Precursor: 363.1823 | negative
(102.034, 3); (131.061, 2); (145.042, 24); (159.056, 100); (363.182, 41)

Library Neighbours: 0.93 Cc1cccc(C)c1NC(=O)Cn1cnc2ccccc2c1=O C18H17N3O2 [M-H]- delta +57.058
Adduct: [M-H]-
Neutral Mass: 364.1899
Candidate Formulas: C21H24N4O2 (-1.0 ppm), C15H29ClN4O4 (+5.1 ppm), C11H27F3N6O2S (+7.5 ppm), C17H30ClFN2O3 (-9.1 ppm); 46 CHNOPSFCl formulas within 10 ppm
Formula: C21H24N4O2
Precursor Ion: C21H23N4O2-
Fragments: 159.056 C9H7N2O-; 145.042 C8H5N2O-; 102.034 C7H4N-
Smiles: CCN(CCCNC(=O)Cn1cnc2ccccc2c1=O)c1ccccc1
Instrument: Bruker timsTOF Pro 2
Collision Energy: stepped 20/40/60 eV
Ccs: 193.1
